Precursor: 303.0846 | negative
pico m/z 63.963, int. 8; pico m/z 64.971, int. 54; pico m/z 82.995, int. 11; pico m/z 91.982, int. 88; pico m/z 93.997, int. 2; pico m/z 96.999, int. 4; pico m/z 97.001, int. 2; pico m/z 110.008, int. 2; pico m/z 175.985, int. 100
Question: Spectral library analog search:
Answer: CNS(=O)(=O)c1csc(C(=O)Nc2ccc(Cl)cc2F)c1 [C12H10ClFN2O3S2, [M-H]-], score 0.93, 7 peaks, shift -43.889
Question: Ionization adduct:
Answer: [M-H]-
Question: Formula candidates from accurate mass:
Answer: C12H20N2O3S2 (+1.1 ppm), C12H15ClF2N4O (+5.4 ppm), C12H20F4S2 (-7.8 ppm), C9H22Cl2N4OS (+9.0 ppm); 58 CHNOPSFCl formulas within 10 ppm
Question: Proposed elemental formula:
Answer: C12H20N2O3S2
Question: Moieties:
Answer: amide; sulfonamide; thiophene
Question: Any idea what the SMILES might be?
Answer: CNS(=O)(=O)c1csc(C(=O)NC(C)C(C)(C)C)c1
Question: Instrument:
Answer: Bruker timsTOF Pro 2
Question: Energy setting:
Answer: 40 eV
Question: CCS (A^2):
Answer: 179.2
